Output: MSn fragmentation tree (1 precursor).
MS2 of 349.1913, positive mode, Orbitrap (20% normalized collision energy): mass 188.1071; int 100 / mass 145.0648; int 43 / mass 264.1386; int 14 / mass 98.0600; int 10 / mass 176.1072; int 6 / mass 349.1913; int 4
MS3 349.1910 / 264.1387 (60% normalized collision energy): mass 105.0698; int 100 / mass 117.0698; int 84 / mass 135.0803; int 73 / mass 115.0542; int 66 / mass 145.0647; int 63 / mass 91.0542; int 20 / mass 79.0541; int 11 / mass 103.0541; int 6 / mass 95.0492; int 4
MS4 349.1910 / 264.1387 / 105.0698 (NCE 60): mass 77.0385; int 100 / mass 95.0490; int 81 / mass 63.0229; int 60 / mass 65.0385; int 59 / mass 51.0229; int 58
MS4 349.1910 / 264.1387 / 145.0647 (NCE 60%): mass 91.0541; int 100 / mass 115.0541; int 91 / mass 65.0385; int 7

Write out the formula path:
C22H25N2O2+, minus C4H7NO gives C18H18NO+, minus C10H9NO gives C8H9+
C22H25N2O2+, minus C4H7NO gives C18H18NO+, minus C8H9N gives C10H9O+
ADDUCT: [M+H]+
FORMULA: C22H24N2O2
SMILES: O=C(NCc1ccc(CN2CCCC2=O)cc1)c1cccc2c1CCC2
